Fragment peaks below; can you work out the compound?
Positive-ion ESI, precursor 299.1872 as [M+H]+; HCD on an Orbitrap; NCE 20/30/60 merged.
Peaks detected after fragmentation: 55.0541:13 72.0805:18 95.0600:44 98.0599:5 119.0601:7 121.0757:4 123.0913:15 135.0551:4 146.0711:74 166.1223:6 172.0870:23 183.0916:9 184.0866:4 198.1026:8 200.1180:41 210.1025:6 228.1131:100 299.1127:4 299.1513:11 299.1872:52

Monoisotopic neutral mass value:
298.1794
Formula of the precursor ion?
C17H23N4O+
Write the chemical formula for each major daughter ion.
228.1131 C13H14N3O+; 200.1180 C12H14N3+; 172.0870 C10H10N3+; 146.0711 C8H8N3+; 95.0600 C5H7N2+
Composition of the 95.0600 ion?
C5H7N2+
Empirical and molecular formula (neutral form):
C17H22N4O
Notes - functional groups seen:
amide, nitrile, pyridine, piperidine, pyrrolidine
Suggested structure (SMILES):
Cc1ccc(C#N)c(N2CCC(C(=O)N3CCCC3)CC2)n1
